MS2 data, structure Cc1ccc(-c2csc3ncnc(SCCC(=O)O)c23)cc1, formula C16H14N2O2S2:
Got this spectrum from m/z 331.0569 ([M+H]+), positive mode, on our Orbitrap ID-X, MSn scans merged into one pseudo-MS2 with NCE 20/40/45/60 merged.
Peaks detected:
#ProductMz Relative annotation
331.0571 23 C16H15N2O2S2+
259.0359 100 C13H11N2S2+
257.0204 16 C13H9N2S2+
242.0094 12 C13H8NS2+
241.9969 3 C12H6N2S2+
232.0250 45
225.0482 28 C13H9N2S+
224.0405 4 C13H8N2S+
216.0480 3
209.0295 4 C13H7NS+
200.0529 5
199.0451 9
198.0373 9
189.9906 4
172.0342 5
171.0264 8
161.0420 5
154.0651 23
129.0699 5
55.0178 7 C3H3O+
